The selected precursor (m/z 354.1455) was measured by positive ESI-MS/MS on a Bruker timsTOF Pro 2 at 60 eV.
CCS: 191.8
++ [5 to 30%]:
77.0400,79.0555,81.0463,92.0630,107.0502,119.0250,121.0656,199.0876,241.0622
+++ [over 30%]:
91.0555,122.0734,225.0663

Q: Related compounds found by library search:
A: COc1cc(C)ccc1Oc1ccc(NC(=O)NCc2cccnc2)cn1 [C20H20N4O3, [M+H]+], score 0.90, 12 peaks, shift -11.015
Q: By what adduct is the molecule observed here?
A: [M+H]+
Q: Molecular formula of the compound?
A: C19H19N3O4
Q: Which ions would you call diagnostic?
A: 77.0400 = phenyl
Q: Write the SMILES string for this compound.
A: COc1cc(C)ccc1Oc1ccc(NC(=O)NCc2ccco2)cn1
